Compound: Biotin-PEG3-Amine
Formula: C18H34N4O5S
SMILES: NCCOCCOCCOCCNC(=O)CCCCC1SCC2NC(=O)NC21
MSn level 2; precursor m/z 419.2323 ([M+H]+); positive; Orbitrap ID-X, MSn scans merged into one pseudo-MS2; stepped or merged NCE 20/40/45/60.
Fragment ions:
44.0495 : 86, 55.0542 : 42, 79.0542 : 65, 95.0491 : 38, 97.0106 : 81, 97.0396 : 127, 105.0698 : 61, 123.0262 : 232, 139.0576 : 40, 150.1125 : 47, 166.0685 : 143, 193.1547 : 114, 226.1011 : 207, 227.0850 : 1000, 270.1273 : 835, 419.2323 : 239
